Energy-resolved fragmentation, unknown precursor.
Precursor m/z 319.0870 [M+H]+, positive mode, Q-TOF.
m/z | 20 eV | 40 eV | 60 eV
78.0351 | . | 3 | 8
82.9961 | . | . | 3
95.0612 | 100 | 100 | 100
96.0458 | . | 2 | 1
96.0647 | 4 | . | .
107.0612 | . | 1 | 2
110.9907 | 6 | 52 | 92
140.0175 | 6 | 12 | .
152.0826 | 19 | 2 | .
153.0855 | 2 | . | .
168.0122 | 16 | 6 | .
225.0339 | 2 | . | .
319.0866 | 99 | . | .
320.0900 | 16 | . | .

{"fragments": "168.0122 C7H6NO2S+, 152.0826 C7H10N3O+, 140.0175 C6H6NOS+, 110.9907 C5H3OS+, 95.0612 C5H7N2+", "formula": "C14H14N4O3S", "name": "N-{[(pyridin-4-yl)carbamoyl]methyl}-2-[(thiophen-2-yl)formamido]acetamide", "smiles": "C(=O)(CNC(=O)CNC(=O)c1cccs1)Nc1ccncc1"}
